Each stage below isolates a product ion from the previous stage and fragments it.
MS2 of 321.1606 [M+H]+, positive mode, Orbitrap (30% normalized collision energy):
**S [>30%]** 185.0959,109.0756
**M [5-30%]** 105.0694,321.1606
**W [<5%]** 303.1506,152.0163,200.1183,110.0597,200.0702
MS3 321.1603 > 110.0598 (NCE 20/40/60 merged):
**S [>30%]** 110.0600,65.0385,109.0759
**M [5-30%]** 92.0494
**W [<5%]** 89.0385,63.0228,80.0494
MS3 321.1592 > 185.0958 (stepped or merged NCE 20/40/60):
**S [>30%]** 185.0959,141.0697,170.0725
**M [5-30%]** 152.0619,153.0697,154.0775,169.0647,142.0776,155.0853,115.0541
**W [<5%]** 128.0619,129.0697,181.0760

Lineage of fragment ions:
C20H21N2O2+ -(C7H8N2O)-> C13H13O+
1. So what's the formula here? C20H20N2O2
2. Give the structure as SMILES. COc1ccc2cc(C(C)C(=O)NCc3ccccn3)ccc2c1
